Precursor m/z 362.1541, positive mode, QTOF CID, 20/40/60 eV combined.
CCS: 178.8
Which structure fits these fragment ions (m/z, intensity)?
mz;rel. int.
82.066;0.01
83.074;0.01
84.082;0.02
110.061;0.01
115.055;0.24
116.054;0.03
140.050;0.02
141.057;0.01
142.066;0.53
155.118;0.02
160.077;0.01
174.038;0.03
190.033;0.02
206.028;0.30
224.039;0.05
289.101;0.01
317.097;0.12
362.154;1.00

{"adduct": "[M+H]+", "formula": "C18H23N3O3S", "name": "N,N-dimethyl-1-[(3-methylquinolin-8-yl)sulfonyl]piperidine-3-carboxamide", "smiles": "Cc1cnc2c(S(=O)(=O)N3CCCC(C(=O)N(C)C)C3)cccc2c1"}
